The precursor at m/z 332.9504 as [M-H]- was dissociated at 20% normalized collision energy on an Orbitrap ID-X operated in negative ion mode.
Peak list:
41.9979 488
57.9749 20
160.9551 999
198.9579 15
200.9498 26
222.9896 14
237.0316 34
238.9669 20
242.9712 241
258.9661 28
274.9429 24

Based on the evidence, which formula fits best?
C11H8Cl2N2O4S
SMILES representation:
O=C(O)CSc1nnc(COc2ccc(Cl)cc2Cl)o1
